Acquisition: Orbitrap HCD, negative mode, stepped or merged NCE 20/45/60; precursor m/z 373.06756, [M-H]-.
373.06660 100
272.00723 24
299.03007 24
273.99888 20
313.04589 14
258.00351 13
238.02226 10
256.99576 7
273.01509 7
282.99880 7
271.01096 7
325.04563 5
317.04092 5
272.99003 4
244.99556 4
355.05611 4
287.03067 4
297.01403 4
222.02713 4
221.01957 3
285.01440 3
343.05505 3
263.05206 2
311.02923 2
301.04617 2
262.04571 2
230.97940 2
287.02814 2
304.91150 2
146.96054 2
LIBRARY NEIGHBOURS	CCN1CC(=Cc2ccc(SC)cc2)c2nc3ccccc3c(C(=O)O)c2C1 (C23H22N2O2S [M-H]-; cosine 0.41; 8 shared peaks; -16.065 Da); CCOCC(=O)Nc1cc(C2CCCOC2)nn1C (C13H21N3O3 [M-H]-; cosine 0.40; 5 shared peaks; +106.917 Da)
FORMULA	C15H14ClF3N4O2
SMILES	Cc1[nH]c2c(N3CCOC(CO)C3)c(C#N)c(C(F)(F)F)nc2c1Cl
